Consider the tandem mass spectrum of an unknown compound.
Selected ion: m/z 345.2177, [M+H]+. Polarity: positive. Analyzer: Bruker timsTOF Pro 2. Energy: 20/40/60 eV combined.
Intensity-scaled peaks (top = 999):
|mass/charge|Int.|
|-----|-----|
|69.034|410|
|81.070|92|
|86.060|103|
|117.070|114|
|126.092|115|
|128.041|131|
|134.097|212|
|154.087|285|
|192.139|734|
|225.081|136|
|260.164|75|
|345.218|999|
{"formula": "C20H28N2O3", "smiles": "CC1COC(c2ccccc2)C(C)N1C(=O)CCCNC(=O)C1CC1"}
